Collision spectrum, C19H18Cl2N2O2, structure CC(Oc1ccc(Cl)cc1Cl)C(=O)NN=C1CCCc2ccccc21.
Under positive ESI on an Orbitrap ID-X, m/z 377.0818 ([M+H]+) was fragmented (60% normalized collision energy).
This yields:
56.049 | 17 <C3H6N+>; 100.076 | 17; 115.054 | 14 <C9H7+>; 116.049 | 44 <C8H6N+>; 117.070 | 39 <C9H9+>; 143.073 | 28 <C10H9N+>; 144.081 | 100 <C10H10N+>; 159.092 | 27 <C10H11N2+>
